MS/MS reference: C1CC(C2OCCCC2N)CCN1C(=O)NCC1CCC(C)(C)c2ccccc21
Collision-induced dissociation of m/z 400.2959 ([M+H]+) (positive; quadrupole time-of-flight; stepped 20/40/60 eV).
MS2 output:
mz: [71.049, 82.065, 84.081, 96.081, 98.097, 125.108, 150.128, 167.155, 168.139, 185.166, 211.145, 400.296]
rel_int: [0.03, 0.31, 0.04, 0.04, 0.04, 0.07, 0.06, 0.06, 0.59, 0.39, 0.61, 1.00]
assignment: ["C4H7O+", "C5H8N+", "C5H10N+", "C6H10N+", "C6H12N+", "C7H13N2+", "C10H16N+", "C10H19N2+", "C10H18NO+", "C10H21N2O+", "C11H19N2O2+", "C24H38N3O2+"]
Ion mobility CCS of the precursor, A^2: 192.3
